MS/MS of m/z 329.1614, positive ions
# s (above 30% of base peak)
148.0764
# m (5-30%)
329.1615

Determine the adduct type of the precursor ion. [M+H]+. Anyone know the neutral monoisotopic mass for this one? 328.1535. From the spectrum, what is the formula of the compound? C17H20N4O3. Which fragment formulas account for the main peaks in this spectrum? 148.0764 C9H10NO+. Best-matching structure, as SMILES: Cc1noc(C2CC2)c1NC(=O)NC1CCOC1c1ccncc1. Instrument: Bruker timsTOF Pro 2. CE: 20 eV. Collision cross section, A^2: 184.0.
